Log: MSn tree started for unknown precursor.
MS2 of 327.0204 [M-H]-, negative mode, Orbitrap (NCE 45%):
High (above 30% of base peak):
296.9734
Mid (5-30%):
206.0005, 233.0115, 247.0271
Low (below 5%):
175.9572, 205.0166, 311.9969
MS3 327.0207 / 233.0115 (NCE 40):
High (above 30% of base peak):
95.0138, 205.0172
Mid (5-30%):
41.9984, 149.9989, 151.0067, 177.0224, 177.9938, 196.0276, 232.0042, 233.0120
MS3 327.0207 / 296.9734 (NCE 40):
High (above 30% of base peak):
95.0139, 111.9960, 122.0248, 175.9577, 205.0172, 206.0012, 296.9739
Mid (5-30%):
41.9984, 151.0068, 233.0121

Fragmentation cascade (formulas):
C13H12ClN2O4S-, minus C2H6 gives C11H6ClN2O4S-
Question: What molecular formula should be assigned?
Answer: C13H13ClN2O4S
Question: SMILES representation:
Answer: COc1ccc(OC)c(NS(=O)(=O)c2ccc(Cl)nc2)c1
